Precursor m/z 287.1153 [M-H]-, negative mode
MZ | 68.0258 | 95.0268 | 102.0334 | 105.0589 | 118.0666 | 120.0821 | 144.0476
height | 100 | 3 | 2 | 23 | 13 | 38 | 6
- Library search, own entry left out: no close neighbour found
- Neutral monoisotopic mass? 288.1222
- Which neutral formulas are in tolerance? C14H16N4O3 (+1.2 ppm), C10H20F3N2O2P (+3.9 ppm), C9H17ClN8O (+4.1 ppm), C14H19ClF2N2 (+7.3 ppm); 29 CHNOPSFCl formulas within 10 ppm
- Which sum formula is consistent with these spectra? C14H16N4O3
- What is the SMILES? CC(C(=O)Nc1cccc(CCC(=O)O)c1)n1cncn1
- Instrument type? Bruker timsTOF Pro 2
- Energy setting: 60 eV
- Collision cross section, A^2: 164.2
